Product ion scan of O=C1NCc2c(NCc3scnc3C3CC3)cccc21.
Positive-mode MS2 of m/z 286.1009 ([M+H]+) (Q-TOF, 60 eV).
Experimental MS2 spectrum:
Large [>30%]:
70.9950 / 77.0386 / 98.0061 / 118.0529 / 138.0379
Medium [5-30%]:
92.0495 / 97.0108 / 104.0497 / 106.0651 / 111.0267 / 116.0503 / 124.0220 / 126.0378 / 131.0609 / 133.0769 / 161.0717
CCS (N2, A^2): 172.1
